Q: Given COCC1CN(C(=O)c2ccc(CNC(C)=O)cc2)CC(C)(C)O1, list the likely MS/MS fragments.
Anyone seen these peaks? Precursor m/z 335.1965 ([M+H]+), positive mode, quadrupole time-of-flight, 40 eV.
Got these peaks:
89.040;4
106.066;12
134.061;18
145.102;3
148.076;5
176.072;100
CCS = 202.1
